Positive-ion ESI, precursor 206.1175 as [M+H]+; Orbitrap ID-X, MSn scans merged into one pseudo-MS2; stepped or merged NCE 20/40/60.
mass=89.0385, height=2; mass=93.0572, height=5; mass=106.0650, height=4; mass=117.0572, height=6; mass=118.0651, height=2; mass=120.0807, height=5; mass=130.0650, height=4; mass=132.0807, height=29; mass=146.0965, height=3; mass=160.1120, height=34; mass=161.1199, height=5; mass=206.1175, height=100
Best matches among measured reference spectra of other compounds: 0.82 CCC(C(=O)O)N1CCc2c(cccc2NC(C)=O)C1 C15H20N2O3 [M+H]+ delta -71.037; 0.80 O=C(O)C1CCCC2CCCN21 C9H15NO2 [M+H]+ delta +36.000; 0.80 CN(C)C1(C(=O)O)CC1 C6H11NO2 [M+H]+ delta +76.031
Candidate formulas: C12H15NO2 (-0.3 ppm), C5H15N7S (-3.6 ppm), C7H16ClN5 (+3.9 ppm)
Q: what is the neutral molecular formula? C12H15NO2
What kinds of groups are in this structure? carboxylic acid; pyridine
Tentative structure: O=C(O)C1(c2cccnc2)CCCCC1
